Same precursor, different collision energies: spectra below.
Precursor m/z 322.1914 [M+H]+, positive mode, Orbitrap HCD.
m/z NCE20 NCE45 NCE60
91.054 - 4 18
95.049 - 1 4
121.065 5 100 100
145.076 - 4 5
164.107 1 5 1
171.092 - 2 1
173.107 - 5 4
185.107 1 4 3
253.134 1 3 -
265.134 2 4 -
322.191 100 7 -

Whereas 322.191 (C20H24N3O+) is the most intense fragment under gentle conditions, 121.065 (C8H9O+) prevails under harsh ones.
Formula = C20H23N3O
Smiles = COc1ccc(CN2CCCC(c3nc4ccccc4[nH]3)C2)cc1
